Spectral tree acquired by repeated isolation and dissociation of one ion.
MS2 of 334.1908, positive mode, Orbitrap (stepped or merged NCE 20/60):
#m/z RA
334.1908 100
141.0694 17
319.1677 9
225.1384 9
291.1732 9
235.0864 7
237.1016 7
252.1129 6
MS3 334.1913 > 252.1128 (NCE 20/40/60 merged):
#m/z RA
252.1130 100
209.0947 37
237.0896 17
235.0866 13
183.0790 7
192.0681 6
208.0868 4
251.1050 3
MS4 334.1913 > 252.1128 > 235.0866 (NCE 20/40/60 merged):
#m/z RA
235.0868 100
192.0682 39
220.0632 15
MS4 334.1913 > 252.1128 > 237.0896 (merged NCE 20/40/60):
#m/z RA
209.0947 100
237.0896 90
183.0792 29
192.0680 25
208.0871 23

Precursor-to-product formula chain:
C21H24N3O+ -(C6H10)-> C15H14N3O+ -(H3N)-> C15H11N2O+
C21H24N3O+ -(C6H10)-> C15H14N3O+ -(CH3)-> C14H11N3O+
1. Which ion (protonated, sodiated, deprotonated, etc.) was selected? [M+H]+
2. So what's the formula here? C21H23N3O
3. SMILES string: COc1ccc(-c2nc(N3CCCC(C)C3)c3ccccc3n2)cc1
4. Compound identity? 2-(4-methoxyphenyl)-4-(3-methylpiperidin-1-yl)quinazoline
